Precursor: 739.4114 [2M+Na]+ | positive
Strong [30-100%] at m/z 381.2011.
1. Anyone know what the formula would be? C18H26N6O2
2. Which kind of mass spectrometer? Bruker timsTOF Pro 2
3. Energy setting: 60 eV
4. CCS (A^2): 273.7
